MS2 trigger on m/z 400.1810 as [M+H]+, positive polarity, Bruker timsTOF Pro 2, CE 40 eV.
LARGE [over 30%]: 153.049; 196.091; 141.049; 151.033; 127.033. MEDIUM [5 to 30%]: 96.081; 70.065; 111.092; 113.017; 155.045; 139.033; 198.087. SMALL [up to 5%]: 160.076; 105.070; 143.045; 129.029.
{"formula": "C20H25N5O2S", "rdbe": "11", "groups": "tertiary amine, benzene ring, thiazole", "smiles": "C(Oc1cc(C)cc(C)c1)c1noc(CN2CCCN(c3nccs3)CC2)n1"}
